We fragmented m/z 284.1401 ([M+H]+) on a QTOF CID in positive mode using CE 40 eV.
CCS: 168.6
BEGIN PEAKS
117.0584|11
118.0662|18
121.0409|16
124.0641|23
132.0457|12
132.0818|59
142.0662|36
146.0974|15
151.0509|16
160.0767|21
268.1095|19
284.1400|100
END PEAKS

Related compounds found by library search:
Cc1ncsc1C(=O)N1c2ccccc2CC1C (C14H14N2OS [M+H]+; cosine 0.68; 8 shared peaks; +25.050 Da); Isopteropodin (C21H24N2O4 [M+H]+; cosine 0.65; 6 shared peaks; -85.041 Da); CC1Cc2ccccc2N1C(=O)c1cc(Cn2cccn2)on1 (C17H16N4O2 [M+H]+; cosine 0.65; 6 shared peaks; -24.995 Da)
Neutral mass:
283.1321
Formula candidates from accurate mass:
C10H23Cl2N5 (-0.8 ppm), C16H17N3O2 (+2.6 ppm), C10H19F2N3O4 (-5.4 ppm), C12H23ClFNO3 (-7.9 ppm), C13H21N3O2S (-9.3 ppm); 20 CHNOPSFCl formulas within 10 ppm
What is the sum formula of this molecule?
C16H17N3O2
Deduce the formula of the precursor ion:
C16H18N3O2+
Calc. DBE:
10
Deduced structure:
C1COCc2ncc(C(=O)N3CC(C)c4ccccc43)n21
Identity:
1-{5H,6H,8H-imidazo[2,1-c][1,4]oxazine-3-carbonyl}-3-methyl-2,3-dihydro-1H-indole
